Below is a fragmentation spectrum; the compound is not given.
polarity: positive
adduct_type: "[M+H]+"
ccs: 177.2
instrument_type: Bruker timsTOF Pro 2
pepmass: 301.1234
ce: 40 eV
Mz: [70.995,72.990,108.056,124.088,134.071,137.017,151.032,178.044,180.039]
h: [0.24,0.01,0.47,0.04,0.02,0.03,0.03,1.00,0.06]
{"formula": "C14H16N6S", "smiles": "CCc1cc(NCc2csc(-c3ccn(C)n3)n2)ncn1", "name": "6-ethyl-N-{[2-(1-methyl-1H-pyrazol-3-yl)-1,3-thiazol-4-yl]methyl}pyrimidin-4-amine"}
